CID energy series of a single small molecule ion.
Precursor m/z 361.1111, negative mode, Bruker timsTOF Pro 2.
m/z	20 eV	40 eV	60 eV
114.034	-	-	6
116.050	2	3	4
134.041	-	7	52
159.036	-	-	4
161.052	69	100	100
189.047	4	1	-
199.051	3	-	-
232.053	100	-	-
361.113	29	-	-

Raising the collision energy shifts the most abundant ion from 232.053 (C11H7FN3O2-) to 161.052 (C9H6FN2-).
ADDUCT	[M-H]-
FRAGMENTS	232.053 C11H7FN3O2-, 161.052 C9H6FN2-
FORMULA	C20H15FN4O2
SMILES	N#Cc1ccc(CCNC(=O)C(=O)Nc2cnc3c(F)cccc3c2)cc1
